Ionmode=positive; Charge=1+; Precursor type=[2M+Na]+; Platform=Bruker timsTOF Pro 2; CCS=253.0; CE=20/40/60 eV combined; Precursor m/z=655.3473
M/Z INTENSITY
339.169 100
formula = C18H24N2O3
fragments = 339.169 C18H24N2NaO3+
